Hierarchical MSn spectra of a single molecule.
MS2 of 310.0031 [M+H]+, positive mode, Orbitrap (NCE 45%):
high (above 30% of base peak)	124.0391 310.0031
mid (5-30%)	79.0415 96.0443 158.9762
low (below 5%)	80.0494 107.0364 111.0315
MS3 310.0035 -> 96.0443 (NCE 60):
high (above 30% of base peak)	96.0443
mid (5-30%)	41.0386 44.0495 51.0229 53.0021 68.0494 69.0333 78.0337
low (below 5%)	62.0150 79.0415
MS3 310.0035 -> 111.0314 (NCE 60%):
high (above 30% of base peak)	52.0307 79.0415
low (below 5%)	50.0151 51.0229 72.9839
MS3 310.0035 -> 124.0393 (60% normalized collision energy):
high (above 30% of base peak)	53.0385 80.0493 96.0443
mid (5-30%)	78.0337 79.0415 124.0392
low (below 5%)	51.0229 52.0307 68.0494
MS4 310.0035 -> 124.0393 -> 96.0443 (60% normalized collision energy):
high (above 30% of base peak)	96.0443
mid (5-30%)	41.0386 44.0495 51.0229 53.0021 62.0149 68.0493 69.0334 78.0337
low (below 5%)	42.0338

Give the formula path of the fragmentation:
C14H10Cl2NO3+ -(C9H4Cl2O2)-> C5H6NO+
C14H10Cl2NO3+ -(C8H4Cl2O)-> C6H6NO2+ -(CO)-> C5H6NO+
{"formula": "C14H9Cl2NO3", "smiles": "O=C(COC(=O)c1ccncc1)c1ccc(Cl)c(Cl)c1"}
